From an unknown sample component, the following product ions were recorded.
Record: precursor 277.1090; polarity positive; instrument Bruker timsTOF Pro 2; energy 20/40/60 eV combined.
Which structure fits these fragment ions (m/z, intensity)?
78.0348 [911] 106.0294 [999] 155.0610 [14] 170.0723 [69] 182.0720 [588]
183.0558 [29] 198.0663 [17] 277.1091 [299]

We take [M+H]+, so the intact neutral weighs 277.1090 - 1.0073 = 276.1017 Da.
My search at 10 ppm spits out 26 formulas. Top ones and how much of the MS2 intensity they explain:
C8H14ClFN8 +1.2 ppm, 100%
C13H13FN4O2 -1.9 ppm, 100%
C16H12N4O +2.2 ppm, 100%
C14H17N2O2P -3.8 ppm, 100%
C8H16N6O3S +4.6 ppm, 100%
Candidate C16H12N4O preferred (+2.2 ppm, RDBE 13); candidates such as C8H14ClFN8 achieve the same coverage only with more heteroatom kinds.
With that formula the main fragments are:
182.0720 C11H8N3+, loss of C5H5NO
170.0723 C10H8N3+, loss of C6H5NO
106.0294 C6H4NO+, loss of C10H9N3
78.0348 C5H4N+, loss of C11H9N3O
Everything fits O=C(c1cccnc1)N(c1ccccn1)c1ccccn1, a C16H12N4O molecule.
